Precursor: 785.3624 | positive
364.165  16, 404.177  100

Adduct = [2M+Na]+
Formula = C19H25F2N3O3
Precursor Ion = C38H50F4N6NaO6+
Smiles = O=C(NC1CCN(c2ccccc2OC(F)F)C1)N1CC2(CCCOC2)C1
Instrument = Bruker timsTOF Pro 2
Collision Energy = 20/40/60 eV combined
Ccs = 265.0
